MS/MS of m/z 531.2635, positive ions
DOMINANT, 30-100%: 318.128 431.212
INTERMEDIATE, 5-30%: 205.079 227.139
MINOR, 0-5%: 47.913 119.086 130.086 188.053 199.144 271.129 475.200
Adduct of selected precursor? [M+H]+. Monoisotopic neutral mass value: 530.2563. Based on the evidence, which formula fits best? C27H38N4O5S. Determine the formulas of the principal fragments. 475.200 C23H31N4O5S+, 431.212 C22H31N4O3S+, 227.139 C11H19N2O3+, 205.079 C11H13N2S+, 188.053 C11H10NS+. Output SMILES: Cc1ncsc1-c1ccc(CNC(=O)C2CC(O)CN2C(=O)C(NC(=O)OC(C)(C)C)C(C)(C)C)cc1. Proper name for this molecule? (S,R,S)-AHPC-Boc. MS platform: Orbitrap ID-X. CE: NCE 15%.
